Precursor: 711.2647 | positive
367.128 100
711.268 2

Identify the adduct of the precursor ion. [2M+Na]+. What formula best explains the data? C18H20N2O5. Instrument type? Bruker timsTOF Pro 2. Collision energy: 20 eV. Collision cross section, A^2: 261.7.
